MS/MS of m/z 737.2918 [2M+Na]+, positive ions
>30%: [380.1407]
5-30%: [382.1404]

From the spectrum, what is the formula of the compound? C19H23N3O2S. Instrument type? Bruker timsTOF Pro 2. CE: 20 eV. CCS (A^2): 258.2.
